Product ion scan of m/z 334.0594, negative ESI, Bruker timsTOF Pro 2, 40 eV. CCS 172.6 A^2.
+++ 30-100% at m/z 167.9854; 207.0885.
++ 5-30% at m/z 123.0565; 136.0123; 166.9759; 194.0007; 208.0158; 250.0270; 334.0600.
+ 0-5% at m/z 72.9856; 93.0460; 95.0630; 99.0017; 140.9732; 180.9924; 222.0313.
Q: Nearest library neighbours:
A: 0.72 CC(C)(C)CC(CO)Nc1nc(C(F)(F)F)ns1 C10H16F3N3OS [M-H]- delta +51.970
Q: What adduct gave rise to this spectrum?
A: [M-H]-
Q: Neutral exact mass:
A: 335.0664
Q: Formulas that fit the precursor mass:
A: C11H12F3N5O2S (+0.9 ppm), C13H18FNO4S2 (+1.6 ppm), C8H20Cl2N5O3P (-4.2 ppm), C8H16F3N5O2S2 (-9.2 ppm), C13H11ClFN7O (-9.2 ppm); 86 CHNOPSFCl formulas within 10 ppm
Q: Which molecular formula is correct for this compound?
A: C11H12F3N5O2S
Q: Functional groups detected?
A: trifluoromethyl
Q: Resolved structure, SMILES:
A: Cc1noc(C2CCC(CNc3nc(C(F)(F)F)ns3)O2)n1
